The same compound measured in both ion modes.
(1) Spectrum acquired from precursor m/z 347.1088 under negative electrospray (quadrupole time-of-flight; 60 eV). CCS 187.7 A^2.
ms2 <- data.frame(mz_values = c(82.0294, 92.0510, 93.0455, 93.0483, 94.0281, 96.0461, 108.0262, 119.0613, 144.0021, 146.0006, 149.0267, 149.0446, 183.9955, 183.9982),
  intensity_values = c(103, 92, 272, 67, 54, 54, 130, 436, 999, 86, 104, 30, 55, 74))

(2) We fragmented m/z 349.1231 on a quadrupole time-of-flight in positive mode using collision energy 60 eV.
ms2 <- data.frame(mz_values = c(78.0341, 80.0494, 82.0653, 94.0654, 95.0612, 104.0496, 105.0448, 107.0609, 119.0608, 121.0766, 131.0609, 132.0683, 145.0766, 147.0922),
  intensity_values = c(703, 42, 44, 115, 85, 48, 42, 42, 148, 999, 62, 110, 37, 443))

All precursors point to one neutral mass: 348.1161 from 347.1088 as [M-H]-; 348.1158 from 349.1231 as [M+H]+.
1. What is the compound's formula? C17H18ClFN4O
2. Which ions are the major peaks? from the [M-H]- precursor, 144.0021 C6H4ClFN-, 119.0613 C7H7N2-, 108.0262 C6H3FN-, 93.0455 C5H5N2-, 82.0294 C4H4NO-
3. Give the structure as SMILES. O=C(CN1CCN(c2ccccn2)CC1)Nc1ccc(F)c(Cl)c1
